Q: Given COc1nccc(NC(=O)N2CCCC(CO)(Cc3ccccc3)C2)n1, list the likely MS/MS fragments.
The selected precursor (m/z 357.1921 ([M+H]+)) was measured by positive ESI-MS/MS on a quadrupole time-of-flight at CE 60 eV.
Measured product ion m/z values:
91.0546 ... 999 = C7H7+; 108.0561 ... 500 = C5H6N3+; 109.0399 ... 594 = C5H5N2O+; 117.0703 ... 348 = C9H9+; 126.0667 ... 804 = C5H8N3O+; 128.0627 ... 721 = C10H8+; 129.0701 ... 861 = C10H9+; 152.0460 ... 456 = C6H6N3O2+
CCS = 182.8
